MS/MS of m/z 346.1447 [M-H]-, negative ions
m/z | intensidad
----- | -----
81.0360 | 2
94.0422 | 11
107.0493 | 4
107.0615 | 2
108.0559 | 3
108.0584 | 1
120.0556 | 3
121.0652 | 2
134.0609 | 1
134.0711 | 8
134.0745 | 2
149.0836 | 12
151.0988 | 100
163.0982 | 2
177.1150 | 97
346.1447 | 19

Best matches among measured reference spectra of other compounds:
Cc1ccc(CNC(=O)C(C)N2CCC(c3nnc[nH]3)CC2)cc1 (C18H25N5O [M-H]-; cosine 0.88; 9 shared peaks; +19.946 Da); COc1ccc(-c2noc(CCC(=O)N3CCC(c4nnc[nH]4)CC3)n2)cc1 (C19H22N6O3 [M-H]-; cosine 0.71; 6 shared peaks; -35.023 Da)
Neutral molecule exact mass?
347.1513
Candidate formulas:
C17H22ClN5O (+2.0 ppm), C14H22FN3O6 (+7.8 ppm), C9H23F2N7O3S (-9.0 ppm); 59 CHNOPSFCl formulas within 10 ppm
Provide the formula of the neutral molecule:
C17H22ClN5O
Note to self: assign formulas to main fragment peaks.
177.1150 C9H13N4-, 151.0988 C7H11N4-, 149.0836 C7H9N4-
2D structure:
CC(C(=O)NCc1ccccc1Cl)N1CCC(c2nnc[nH]2)CC1
Instrument:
Bruker timsTOF Pro 2
CE:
40 eV
Collision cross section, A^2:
181.8
